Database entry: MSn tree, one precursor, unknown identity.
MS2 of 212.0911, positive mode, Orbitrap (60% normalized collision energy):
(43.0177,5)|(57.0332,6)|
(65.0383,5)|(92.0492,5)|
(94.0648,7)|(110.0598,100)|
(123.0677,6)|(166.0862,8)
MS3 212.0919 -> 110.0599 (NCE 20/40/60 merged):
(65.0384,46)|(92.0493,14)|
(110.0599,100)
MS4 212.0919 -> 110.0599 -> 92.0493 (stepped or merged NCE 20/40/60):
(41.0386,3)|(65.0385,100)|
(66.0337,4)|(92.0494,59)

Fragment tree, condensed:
C10H14NO4+ -(C4H6O3)-> C6H8NO+ -(H2O)-> C6H6N+
- In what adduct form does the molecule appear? [M+H]+
- What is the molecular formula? C10H13NO4
- Compound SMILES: Cc1cccc(=O)n1CC(C)(O)C(=O)O
